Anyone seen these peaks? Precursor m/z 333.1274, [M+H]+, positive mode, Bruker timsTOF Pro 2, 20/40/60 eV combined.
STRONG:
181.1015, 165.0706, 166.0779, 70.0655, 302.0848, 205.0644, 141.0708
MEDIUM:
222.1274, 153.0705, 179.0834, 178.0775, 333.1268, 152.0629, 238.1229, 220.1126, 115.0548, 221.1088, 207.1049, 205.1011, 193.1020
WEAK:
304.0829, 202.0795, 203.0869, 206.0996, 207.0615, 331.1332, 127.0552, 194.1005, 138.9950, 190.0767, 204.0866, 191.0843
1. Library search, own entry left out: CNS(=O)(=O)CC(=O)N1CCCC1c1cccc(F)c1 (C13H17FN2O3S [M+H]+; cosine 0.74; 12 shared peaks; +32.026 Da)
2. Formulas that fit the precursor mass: C11H19F3N2O6 (+1.8 ppm), C17H20N2O3S (+2.0 ppm), C10H25N2O6PS (+9.1 ppm); 73 CHNOPSFCl formulas within 10 ppm
3. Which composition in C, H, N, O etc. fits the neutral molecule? C17H20N2O3S
4. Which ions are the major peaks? 181.1015 C14H13+, 166.0779 C13H10+, 165.0706 C13H9+
5. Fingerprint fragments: 70.0655 = pyrrolinium (proline/pyrrolidine immonium)
6. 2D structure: CNS(=O)(=O)CC(=O)N1CCCC1c1cccc2ccccc12
